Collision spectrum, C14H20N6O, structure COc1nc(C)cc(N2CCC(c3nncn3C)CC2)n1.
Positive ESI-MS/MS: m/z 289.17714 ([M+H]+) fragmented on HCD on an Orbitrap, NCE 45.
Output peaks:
large (above 30% of base peak): [123.05535,124.08699,150.10273,219.12434,289.17759]
medium (5-30%): [56.04952,138.10271,178.09778]
